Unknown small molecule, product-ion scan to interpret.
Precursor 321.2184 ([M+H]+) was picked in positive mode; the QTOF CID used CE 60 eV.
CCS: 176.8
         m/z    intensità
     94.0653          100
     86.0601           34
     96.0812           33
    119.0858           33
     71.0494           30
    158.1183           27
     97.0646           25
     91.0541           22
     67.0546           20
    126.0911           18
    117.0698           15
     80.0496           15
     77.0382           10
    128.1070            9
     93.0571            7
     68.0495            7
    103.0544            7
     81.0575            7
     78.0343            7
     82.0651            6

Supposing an [M+H]+ ion, M works out to 321.2184 - 1.0073 = 320.2111 Da.
10 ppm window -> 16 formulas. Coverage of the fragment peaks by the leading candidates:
C18H28N2O3 +3.5 ppm, 100%
C12H29N6O2P +6.8 ppm, 78%
C11H25FN8O2 +8.3 ppm, 78%
Top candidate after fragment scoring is C18H28N2O3 at +3.5 ppm with RDBE 6.
Given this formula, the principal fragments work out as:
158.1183 C8H16NO2+, loss of C10H13NO
119.0858 C9H11+, loss of C9H18N2O3
97.0646 C6H9O+, loss of C12H20N2O2
96.0812 C6H10N+, loss of C12H19NO3
94.0653 C6H8N+, loss of C12H21NO3
86.0601 C4H8NO+, loss of C14H21NO2
71.0494 C4H7O+, loss of C14H22N2O2
Give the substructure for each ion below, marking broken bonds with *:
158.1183 *CN1CC(OC)CC1COC
119.0858 *CCc1ccccc1C
86.0601 *CCNC(=O)C*
Formula C18H28N2O3 - structure COCC1CC(OC)CN1CC(=O)NCCc1ccccc1C.
